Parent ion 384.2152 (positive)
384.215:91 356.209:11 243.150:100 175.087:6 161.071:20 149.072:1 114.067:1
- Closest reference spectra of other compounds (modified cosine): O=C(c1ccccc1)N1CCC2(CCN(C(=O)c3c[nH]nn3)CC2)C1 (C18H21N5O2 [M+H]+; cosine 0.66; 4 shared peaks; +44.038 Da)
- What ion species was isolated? [M+H]+
- Molecular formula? C19H25N7O2
- Structure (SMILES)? Cc1ccc2oc(N3CCC(C(C)NC(=O)CCn4cnnn4)CC3)nc2c1
- MS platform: Bruker timsTOF Pro 2
- Collision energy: 20 eV
- Collision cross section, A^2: 187.4
